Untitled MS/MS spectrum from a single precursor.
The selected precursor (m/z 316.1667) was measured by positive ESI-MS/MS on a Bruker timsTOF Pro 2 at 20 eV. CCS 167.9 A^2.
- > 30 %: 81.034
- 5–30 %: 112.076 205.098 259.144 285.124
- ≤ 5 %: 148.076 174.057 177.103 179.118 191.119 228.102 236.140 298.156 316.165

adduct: [M+H]+
formula: C17H21N3O3
smiles: c1c(CCNC(=O)N(C)Cc2ccco2)cccc1C(=O)NC
